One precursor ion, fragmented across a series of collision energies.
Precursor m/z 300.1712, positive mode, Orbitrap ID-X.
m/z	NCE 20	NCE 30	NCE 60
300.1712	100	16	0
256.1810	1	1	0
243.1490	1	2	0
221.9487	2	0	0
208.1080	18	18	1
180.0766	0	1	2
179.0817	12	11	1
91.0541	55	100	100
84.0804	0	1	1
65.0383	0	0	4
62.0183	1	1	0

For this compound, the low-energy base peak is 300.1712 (C17H22N3O2+) and the high-energy base peak is 91.0541 (C7H7+).
- What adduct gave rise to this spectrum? [M+H]+
- Assign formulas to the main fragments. 208.1080 C10H14N3O2+, 179.0817 C9H11N2O2+, 91.0541 C7H7+
- Which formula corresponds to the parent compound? C17H21N3O2
- Output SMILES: Cn1c(=O)cc(N2CCCCC2)n(Cc2ccccc2)c1=O
